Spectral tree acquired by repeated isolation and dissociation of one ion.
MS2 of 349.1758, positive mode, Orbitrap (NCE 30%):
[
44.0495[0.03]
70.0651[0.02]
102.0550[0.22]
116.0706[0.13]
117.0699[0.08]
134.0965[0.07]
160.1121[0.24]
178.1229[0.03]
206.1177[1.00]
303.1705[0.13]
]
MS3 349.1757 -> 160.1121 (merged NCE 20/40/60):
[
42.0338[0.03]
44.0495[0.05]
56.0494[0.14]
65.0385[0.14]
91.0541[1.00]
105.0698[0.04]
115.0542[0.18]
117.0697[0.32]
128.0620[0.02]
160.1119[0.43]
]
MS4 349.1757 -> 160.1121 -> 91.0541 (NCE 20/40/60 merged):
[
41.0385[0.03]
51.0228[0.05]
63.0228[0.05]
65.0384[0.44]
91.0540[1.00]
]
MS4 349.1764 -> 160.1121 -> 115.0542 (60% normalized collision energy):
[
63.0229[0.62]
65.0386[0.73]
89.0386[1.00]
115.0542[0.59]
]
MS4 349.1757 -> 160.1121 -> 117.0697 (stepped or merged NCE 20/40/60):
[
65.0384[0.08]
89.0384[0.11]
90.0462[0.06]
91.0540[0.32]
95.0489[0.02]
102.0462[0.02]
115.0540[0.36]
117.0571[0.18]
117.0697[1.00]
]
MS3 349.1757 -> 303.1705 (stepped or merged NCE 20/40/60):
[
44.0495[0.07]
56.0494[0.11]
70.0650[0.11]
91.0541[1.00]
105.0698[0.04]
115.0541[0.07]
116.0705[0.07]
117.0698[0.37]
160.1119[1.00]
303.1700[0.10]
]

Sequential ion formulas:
C18H25N2O5+ -(C7H11NO5)-> C11H14N+ -(C4H7N)-> C7H7+
C18H25N2O5+ -(C7H11NO5)-> C11H14N+ -(C2H7N)-> C9H7+
C18H25N2O5+ -(C7H11NO5)-> C11H14N+ -(C2H5N)-> C9H9+
C18H25N2O5+ -(CH2O2)-> C17H23N2O3+
Ion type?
[M+H]+
Composition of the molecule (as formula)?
C18H24N2O5
Name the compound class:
Amino acids, peptides, and analogues
Any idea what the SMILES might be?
c1ccccc1CCC(NC(C)C(=O)N1CCCC1C(=O)O)C(=O)O
Structure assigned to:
Enalaprilat
